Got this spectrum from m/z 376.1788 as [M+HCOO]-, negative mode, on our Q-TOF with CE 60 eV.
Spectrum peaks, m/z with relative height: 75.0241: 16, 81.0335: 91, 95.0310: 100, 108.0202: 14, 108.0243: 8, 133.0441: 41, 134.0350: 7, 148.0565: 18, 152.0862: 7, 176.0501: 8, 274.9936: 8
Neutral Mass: 331.1808
Formula: C17H22FN5O
Groups: tertiary amine, urea, benzene ring, pyrazole, aryl fluoride
Smiles: CN(C)CCn1cc(NC(=O)NC2CCc3cc(F)ccc32)cn1
